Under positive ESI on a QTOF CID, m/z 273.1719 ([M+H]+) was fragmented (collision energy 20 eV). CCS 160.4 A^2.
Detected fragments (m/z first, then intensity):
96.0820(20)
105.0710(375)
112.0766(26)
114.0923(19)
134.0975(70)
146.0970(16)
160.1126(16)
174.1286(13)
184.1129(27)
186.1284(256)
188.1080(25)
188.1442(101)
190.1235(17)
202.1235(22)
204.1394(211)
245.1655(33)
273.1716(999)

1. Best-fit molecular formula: C15H20N4O
2. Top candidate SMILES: OC1(Cn2ccnn2)CCN(CCc2ccccc2)C1
